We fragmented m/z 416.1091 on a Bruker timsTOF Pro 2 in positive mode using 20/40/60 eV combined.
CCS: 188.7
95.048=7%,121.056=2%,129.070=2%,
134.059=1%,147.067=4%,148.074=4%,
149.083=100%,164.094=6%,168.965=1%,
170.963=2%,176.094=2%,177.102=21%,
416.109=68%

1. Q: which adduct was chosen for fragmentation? [M+H]+
2. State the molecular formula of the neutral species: C19H22BrN5O
3. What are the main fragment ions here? 164.094 C7H10N5+; 149.083 C7H9N4+; 95.048 C6H7O+
4. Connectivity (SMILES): CCc1nnc2ccc(NCC3(c4cccc(Br)c4)CCOCC3)nn12
5. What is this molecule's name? N-{[4-(3-bromophenyl)oxan-4-yl]methyl}-3-ethyl-[1,2,4]triazolo[4,3-b]pyridazin-6-amine
